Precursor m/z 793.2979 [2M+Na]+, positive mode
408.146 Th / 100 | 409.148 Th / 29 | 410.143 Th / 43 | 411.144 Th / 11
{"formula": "C21H24ClN3O2", "precursor_ion": "C42H48Cl2N6NaO4+", "rdbe": "11", "instrument": "Bruker timsTOF Pro 2", "collision_energy": "20/40/60 eV combined", "ccs": "269.3"}
